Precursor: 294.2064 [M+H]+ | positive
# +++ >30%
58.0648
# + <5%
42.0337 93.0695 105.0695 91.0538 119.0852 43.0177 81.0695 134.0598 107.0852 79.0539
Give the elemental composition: C17H27NO3. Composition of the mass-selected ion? C17H28NO3+. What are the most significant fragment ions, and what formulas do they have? 58.0648 C3H8N+. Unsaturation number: 5. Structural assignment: CC1=CCCC2(C)OC2C2OC(=O)C(CN(C)C)C2CC1. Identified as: DMAPT. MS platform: Orbitrap ID-X. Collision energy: NCE 60.
